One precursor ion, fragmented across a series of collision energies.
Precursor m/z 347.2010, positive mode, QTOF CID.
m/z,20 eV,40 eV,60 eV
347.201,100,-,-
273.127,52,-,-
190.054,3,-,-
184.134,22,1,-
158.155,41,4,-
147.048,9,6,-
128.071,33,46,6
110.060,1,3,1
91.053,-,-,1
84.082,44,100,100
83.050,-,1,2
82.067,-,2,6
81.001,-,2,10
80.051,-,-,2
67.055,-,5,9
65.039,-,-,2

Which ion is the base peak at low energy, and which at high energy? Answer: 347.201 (C16H31N2O4S+) and 84.082 (C5H10N+), respectively.
1. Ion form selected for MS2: [M+H]+
2. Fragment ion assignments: 273.127 C12H21N2O3S+; 184.134 C10H18NO2+; 158.155 C9H20NO+; 128.071 C6H10NO2+; 84.082 C5H10N+; 81.001 CH5O2S+
3. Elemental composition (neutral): C16H30N2O4S
4. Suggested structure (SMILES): CC(C)COC1CCN(C(=O)NCC2(CS(C)(=O)=O)CC2)CC1
5. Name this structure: N-{[1-(methanesulfonylmethyl)cyclopropyl]methyl}-4-(2-methylpropoxy)piperidine-1-carboxamide
